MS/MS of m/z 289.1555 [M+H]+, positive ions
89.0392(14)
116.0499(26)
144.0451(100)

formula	C16H20N2O3
fragments	144.0451 C9H6NO+, 116.0499 C8H6N+
smiles	COC(=O)C(CC(C)C)NC(=O)c1cc2ccccc2[nH]1
instrument	Bruker timsTOF Pro 2
collision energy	40 eV
ccs	170.6
